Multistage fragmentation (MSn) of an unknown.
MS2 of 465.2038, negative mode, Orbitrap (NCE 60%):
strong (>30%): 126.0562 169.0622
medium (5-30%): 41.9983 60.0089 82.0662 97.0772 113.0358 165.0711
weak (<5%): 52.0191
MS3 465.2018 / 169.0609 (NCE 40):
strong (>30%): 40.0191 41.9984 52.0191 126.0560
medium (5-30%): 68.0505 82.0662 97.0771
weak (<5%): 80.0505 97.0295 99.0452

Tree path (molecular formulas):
C26H29N2O6-, minus C19H20O3 gives C7H9N2O3-
Q: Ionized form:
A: [M-H]-
Q: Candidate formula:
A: C26H30N2O6
Q: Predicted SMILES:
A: C(OC(=O)N1CCC(NC(=O)OC(C)(C)C)(C(=O)O)CC1)C1c2ccccc2-c2ccccc21
